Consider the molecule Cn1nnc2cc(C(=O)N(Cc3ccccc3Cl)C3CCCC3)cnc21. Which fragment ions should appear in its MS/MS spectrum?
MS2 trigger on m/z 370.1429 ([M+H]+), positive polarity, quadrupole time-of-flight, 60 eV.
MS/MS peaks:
89.0394:12[C7H5+] 92.0382:7 99.0005:6 105.0456:6 125.0161:100[C7H6Cl+] 133.0405:8 133.0521:6 134.0596:56[C8H8NO+] 160.0627:11 163.0622:25[C7H7N4O+] 202.0729:6[C9H8N5O+] 216.0885:5[C10H10N5O+]
